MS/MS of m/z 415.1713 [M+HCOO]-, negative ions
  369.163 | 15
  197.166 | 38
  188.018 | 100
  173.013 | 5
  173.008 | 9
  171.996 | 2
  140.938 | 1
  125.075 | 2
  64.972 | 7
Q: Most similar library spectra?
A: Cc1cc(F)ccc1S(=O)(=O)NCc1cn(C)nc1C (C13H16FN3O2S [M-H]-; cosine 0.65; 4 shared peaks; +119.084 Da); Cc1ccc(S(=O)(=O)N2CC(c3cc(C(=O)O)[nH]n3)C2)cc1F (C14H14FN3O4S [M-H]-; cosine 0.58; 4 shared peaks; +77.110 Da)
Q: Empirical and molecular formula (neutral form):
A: C18H27FN2O3S
Q: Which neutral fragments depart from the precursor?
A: CH2O2 (formic acid from the adduct) to 369.163
Q: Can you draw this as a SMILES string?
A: CC(C)C(C)NC(=O)C1CCN(S(=O)(=O)Cc2ccc(F)cc2)CC1
Q: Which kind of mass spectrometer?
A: Bruker timsTOF Pro 2
Q: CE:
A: 40 eV
Q: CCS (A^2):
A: 195.0
